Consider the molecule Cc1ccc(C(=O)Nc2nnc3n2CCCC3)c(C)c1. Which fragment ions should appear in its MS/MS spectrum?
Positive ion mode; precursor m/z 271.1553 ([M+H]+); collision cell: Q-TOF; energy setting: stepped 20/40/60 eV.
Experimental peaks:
Mass|Abundance|annotation
271.156|52|C15H19N4O+
133.066|100|C9H9O+
105.070|43|C8H9+
103.055|10|C8H7+
79.055|10|
77.039|12|C6H5+
